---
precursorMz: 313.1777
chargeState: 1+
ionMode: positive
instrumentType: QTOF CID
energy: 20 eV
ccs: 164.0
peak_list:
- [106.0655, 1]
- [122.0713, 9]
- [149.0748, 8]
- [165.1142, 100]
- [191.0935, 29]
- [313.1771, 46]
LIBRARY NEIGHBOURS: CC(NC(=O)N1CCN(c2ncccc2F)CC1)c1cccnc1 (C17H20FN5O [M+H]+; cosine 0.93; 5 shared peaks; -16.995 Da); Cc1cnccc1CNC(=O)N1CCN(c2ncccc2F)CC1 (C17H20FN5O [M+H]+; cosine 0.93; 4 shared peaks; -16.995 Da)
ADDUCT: [M+H]+
FORMULA: C16H20N6O
FRAGMENTS: 191.0935 C9H11N4O+, 165.1142 C8H13N4+, 122.0713 C6H8N3+
SMILES: O=C(NCCc1cccnc1)N1CCN(c2ncccn2)CC1
